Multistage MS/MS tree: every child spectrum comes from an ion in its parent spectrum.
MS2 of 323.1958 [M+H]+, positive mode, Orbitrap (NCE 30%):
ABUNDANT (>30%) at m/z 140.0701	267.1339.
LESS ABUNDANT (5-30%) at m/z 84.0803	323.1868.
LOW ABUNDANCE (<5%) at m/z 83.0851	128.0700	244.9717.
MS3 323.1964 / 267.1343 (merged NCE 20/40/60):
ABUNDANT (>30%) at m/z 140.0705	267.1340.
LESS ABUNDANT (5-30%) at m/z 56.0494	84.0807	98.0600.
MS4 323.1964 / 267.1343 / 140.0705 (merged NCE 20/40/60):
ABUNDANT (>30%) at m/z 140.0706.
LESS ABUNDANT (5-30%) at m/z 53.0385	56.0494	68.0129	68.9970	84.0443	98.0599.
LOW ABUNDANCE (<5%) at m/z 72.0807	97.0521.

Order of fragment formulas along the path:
C17H27N2O4+, minus C4H8 gives C13H19N2O4+, minus C6H9NO2 gives C7H10NO2+
1. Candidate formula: C17H26N2O4
2. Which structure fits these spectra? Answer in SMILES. Cc1cc(OC2CCN(C(=O)OC(C)(C)C)CC2)cc(=O)n1C
3. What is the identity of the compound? tert-butyl 4-[(1,6-dimethyl-2-oxo-1,2-dihydropyridin-4-yl)oxy]piperidine-1-carboxylate
